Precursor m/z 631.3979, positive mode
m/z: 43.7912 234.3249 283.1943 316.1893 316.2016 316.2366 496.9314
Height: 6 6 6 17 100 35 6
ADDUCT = [2M+H]+
FORMULA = C18H25N3O2
INSTRUMENT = Bruker timsTOF Pro 2
COLLISION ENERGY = 20 eV
CCS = 248.4
